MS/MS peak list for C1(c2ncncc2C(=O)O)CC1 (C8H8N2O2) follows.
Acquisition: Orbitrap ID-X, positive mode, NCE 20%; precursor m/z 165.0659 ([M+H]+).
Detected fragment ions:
Major (over 30%) at m/z 165.066 [C8H9N2O2+].
Moderate (5 to 30%) at m/z 147.055 [C8H7N2O+].
Minor (up to 5%) at m/z 94.065, 119.060 [C7H7N2+], 123.055 [C6H7N2O+].
